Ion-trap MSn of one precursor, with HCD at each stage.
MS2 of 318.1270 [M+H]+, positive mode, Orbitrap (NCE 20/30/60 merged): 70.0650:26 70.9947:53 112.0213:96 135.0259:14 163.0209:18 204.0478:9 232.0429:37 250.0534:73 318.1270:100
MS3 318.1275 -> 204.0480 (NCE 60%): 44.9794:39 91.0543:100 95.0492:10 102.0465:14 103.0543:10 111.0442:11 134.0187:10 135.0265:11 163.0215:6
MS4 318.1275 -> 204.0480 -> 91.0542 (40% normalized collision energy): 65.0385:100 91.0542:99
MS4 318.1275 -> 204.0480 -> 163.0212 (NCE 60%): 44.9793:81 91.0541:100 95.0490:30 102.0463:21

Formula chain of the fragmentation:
C16H20N3O2S+ -(C5H10N2O)-> C11H10NOS+ -(C4H3NOS)-> C7H7+
C16H20N3O2S+ -(C5H10N2O)-> C11H10NOS+ -(C2H3N)-> C9H7OS+
{"formula": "C16H19N3O2S", "smiles": "Cc1nc(COc2cccc(C(=O)NC3CCNC3)c2)cs1"}
